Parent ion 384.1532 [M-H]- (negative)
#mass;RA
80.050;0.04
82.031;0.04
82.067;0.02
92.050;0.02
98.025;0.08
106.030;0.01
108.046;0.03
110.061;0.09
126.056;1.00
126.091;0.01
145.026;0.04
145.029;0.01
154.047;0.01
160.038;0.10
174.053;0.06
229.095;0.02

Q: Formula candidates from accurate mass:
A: C11H19F4N9O2 (+1.8 ppm), C18H22F3N3O3 (-2.2 ppm), C13H25F2N5O4S (+2.5 ppm), C11H22F3N9OS (-4.0 ppm), C17H30Cl2FNO3 (+4.7 ppm); 88 CHNOPSFCl formulas within 10 ppm
Q: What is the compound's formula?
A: C18H22F3N3O3
Q: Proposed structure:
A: O=C(O)C1CCCN1CC(=O)N1CCN(c2cccc(C(F)(F)F)c2)CC1
Q: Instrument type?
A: Bruker timsTOF Pro 2
Q: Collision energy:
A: 60 eV
Q: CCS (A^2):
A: 192.7
